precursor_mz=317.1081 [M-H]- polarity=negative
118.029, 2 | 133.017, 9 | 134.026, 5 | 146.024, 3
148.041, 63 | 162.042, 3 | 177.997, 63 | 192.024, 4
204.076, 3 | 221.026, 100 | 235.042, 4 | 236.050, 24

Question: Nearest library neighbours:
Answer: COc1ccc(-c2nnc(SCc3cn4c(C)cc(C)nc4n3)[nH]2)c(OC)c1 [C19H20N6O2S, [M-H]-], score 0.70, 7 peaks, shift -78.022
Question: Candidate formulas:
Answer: C15H18N4O2S (+1.0 ppm), C10H19ClN8S (+3.7 ppm), C17H19ClN2O2 (+5.9 ppm); 59 CHNOPSFCl formulas within 10 ppm
Question: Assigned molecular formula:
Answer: C15H18N4O2S
Question: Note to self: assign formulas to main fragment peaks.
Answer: 236.050 C10H10N3O2S-; 221.026 C9H7N3O2S-; 192.024 C8H6N3OS-
Question: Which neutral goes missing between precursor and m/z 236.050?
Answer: C5H7N
Question: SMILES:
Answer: COc1ccc(-c2nnc(SC(C)CCC#N)[nH]2)c(OC)c1
Question: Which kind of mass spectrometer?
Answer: Bruker timsTOF Pro 2
Question: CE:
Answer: 40 eV
Question: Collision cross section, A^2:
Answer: 179.0
